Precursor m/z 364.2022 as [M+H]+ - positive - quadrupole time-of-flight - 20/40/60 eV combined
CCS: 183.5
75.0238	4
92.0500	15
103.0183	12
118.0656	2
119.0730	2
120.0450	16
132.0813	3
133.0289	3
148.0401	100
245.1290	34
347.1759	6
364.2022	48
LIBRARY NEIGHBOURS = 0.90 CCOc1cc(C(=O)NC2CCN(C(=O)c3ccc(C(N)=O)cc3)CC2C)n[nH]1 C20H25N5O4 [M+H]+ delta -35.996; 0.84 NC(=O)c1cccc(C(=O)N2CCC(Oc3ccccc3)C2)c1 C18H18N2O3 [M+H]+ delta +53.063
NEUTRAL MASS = 363.1947
CANDIDATE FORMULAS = C15H30F4NO2P (-0.3 ppm), C22H25N3O2 (+0.7 ppm), C19H26FN3O3 (-2.5 ppm), C15H30FN5S2 (+6.2 ppm), C15H30N3O5P (+7.2 ppm); 42 CHNOPSFCl formulas within 10 ppm
FORMULA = C22H25N3O2
SMILES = NC(=O)c1cccc(C(=O)N2CCC(CN3CCc4ccccc43)CC2)c1
